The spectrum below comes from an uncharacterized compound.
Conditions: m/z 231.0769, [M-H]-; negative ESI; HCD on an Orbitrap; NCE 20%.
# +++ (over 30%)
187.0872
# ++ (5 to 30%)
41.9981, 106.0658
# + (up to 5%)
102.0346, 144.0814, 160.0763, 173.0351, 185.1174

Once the [M-H]- adduct is accounted for, M = 231.0769 + 1.0073 = 232.0842 Da.
For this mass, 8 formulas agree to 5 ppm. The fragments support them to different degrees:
C8H16F3O2P +0.8 ppm, 75%
C6H13N6O2P +1.8 ppm, 22%
C12H12N2O3 -2.7 ppm, 99%
m/z 41.9981 is explained by C12H12N2O3 as CNO-; no subformula of C8H16F3O2P matches it.
Note: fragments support C12H12N2O3 best. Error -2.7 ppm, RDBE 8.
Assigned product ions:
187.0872 C11H11N2O-, loss of carbon dioxide (CO2)
160.0763 C10H10NO-, loss of C2HNO2
106.0658 C7H8N-, loss of C5H3NO3
41.9981 CNO-, loss of C11H11NO2; cyanate
Structural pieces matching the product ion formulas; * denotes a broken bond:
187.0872 *C1=NN(c2cccc(C)c2)C(=O)CC1
160.0763 *CCC(=O)N(*)c1cccc(C)c1
106.0658 *N(*)c1cccc(C)c1
Taken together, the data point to O=C(O)C1=NN(c2cccc(C)c2)C(=O)CC1 (C12H12N2O3).
